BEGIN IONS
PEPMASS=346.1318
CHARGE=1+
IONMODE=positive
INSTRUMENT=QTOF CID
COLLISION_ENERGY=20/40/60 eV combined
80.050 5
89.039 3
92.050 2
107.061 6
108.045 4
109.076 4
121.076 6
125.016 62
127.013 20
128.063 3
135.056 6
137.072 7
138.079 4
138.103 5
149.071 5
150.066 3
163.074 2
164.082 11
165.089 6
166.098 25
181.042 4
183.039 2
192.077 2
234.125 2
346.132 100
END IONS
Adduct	[M+H]+
Neutral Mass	345.1244
Formula	C18H20ClN3O2
Diagnostic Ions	125.016 = chlorobenzyl
Groups	amide, benzene ring, aryl chloride
Smiles	C(CCC(=O)N1CCc2nn(C)c(=O)cc2C1)c1ccccc1Cl
